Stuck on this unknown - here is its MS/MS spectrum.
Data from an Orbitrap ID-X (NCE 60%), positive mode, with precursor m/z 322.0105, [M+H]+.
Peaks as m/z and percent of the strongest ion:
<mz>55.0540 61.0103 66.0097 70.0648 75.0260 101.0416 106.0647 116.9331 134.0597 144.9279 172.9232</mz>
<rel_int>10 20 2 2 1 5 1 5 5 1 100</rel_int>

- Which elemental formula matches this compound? C11H16BrNO3S
- Resolved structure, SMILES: COC(CCSC)CNC(=O)c1ccc(Br)o1
